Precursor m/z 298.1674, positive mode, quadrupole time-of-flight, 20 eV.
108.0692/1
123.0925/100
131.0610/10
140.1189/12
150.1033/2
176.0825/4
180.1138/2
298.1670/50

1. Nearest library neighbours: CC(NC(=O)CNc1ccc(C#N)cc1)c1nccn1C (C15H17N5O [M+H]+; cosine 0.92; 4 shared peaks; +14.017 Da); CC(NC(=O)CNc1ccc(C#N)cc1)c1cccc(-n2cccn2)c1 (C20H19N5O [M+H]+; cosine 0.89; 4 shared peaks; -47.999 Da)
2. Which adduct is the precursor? [M+H]+
3. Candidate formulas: C8H21ClFN9 (+2.9 ppm), C16H19N5O (+3.9 ppm), C16H27NS2 (+5.5 ppm), C11H25FN3O3P (-5.5 ppm), C14H29Cl2NO (-8.4 ppm); 19 CHNOPSFCl formulas within 10 ppm
4. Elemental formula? C16H19N5O
5. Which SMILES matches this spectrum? CC(C)C(NC(=O)CNc1ccc(C#N)cc1)c1ncc[nH]1
